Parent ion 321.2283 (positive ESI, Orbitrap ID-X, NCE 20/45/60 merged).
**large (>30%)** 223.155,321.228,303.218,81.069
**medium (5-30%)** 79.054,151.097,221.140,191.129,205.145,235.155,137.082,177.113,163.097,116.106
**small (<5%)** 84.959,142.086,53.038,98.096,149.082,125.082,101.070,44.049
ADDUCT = [M+H]+
FORMULA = C17H28N4O2
SMILES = CN(CC1(O)CCCC1)c1cc(N2CCCC(CO)C2)ncn1
